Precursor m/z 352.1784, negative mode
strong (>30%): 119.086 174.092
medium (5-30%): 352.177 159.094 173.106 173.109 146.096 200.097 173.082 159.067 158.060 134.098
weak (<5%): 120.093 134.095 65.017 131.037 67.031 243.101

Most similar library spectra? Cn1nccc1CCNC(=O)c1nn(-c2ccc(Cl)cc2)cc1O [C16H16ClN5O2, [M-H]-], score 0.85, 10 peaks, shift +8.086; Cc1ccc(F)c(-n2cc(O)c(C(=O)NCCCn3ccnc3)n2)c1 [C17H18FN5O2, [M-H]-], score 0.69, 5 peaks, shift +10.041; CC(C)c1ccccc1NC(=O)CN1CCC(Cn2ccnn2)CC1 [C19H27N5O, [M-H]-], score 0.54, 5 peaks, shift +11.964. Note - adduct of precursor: [M-H]-. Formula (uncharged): C19H23N5O2. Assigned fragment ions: 173.109 C11H13N2-, 159.094 C10H11N2-, 119.086 C9H11-. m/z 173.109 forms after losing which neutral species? C8H9N3O2. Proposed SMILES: CC(C)c1cccc(-n2cc(O)c(C(=O)NCCCn3cccn3)n2)c1. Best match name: 4-hydroxy-1-[3-(propan-2-yl)phenyl]-N-[3-(1H-pyrazol-1-yl)propyl]-1H-pyrazole-3-carboxamide. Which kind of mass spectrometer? Bruker timsTOF Pro 2. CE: 40 eV. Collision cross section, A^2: 198.4.
